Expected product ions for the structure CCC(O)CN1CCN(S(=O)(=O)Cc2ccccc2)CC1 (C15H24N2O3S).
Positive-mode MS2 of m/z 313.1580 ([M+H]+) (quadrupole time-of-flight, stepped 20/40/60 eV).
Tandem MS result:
Large | 91.055 313.159
Medium | 249.197 157.134 99.092
Small | 65.039 84.068 141.139
CCS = 173.9
